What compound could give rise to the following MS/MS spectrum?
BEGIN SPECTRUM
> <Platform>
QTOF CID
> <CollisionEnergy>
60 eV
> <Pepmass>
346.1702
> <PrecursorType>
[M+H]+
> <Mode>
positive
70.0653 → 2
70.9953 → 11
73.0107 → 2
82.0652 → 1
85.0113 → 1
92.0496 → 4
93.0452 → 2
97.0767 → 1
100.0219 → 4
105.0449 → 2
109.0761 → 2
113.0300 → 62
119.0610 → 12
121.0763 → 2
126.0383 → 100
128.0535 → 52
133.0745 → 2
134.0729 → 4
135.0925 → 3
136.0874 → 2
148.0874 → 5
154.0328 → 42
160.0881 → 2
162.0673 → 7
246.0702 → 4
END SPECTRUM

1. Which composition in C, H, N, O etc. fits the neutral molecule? C17H23N5OS
2. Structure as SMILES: CCc1nc(C)c(C(=O)Nc2ccc(N3CCN(C)CC3)cn2)s1
